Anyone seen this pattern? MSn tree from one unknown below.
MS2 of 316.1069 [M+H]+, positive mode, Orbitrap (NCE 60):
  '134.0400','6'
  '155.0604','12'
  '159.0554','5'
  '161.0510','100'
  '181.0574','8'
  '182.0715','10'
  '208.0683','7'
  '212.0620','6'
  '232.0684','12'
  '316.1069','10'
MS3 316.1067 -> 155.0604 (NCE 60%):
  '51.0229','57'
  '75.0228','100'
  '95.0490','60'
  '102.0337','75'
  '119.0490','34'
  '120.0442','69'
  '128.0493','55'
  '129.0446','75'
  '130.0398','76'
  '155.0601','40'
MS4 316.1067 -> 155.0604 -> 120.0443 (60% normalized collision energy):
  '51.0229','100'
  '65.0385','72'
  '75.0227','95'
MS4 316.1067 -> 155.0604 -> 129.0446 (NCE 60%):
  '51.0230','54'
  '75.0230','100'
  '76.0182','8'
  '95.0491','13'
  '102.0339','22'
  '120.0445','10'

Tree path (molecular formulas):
C14H14F4N3O+ -(C4H7F4NO)-> C10H7N2+ -(C2H2)-> C8H5N2+
Question: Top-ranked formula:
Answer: C14H13F4N3O
Question: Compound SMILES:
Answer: FC(F)c1nc(N2CCOC(C(F)F)C2)c2ccccc2n1
